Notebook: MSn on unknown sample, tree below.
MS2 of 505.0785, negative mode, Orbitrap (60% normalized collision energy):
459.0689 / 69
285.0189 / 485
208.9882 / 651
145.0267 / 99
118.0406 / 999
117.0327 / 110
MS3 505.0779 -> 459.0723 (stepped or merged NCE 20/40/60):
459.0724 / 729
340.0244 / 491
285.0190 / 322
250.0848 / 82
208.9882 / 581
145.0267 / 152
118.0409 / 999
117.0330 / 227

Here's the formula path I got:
C22H16F3N4O5S- -(CH2O2)-> C21H14F3N4O3S-
1. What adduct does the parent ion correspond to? [M+HCOO]-
2. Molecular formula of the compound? C21H15F3N4O3S
3. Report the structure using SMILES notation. O=C(NCc1ccc(S(=O)(=O)c2cccc(C(F)(F)F)c2)cc1)c1cnc2[nH]ncc2c1
